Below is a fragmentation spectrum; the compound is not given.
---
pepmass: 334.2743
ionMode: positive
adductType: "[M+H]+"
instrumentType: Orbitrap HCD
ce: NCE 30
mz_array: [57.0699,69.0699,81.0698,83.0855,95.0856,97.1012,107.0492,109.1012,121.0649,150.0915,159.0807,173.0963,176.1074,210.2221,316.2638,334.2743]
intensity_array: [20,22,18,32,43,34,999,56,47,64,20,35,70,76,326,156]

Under [M+H]+, neutral M equals 334.2743 - 1.0073 = 333.2670 Da.
Considering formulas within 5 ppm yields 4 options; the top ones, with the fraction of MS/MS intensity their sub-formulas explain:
C21H35NO2 +0.7 ppm, 97%
C14H35N7S -1.3 ppm, 16%
C16H36ClN5 +3.3 ppm, 15%
C14H35N7S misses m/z 107.0492; C21H35NO2 gets it as C7H7O+.
Taking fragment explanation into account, C21H35NO2 ranks highest (+0.7 ppm; RDBE 5).
MS2 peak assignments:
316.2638 C21H34NO+, loss of water (H2O)
210.2221 C14H28N+, loss of C7H8O2
176.1074 C11H14NO+, loss of C10H22O
173.0963 C12H13O+, loss of C9H23NO
150.0915 C9H12NO+, loss of C12H24O
121.0649 C8H9O+, loss of C13H27NO
109.1012 C8H13+, loss of C13H23NO2
107.0492 C7H7O+, loss of C14H29NO; hydroxybenzyl
95.0856 C7H11+, loss of C14H25NO2
Classification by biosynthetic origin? Alkaloids > Peptide alkaloids > Simple amide alkaloids
Note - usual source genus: Pseudallescheria
The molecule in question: 4-[(E)-3-Hydroxy-8,10-dimethyl-2-(methylamino)dodec-6-enyl]phenol (C21H35NO2), SMILES CCC(C)CC(C)C=CCCC(O)C(Cc1ccc(O)cc1)NC.
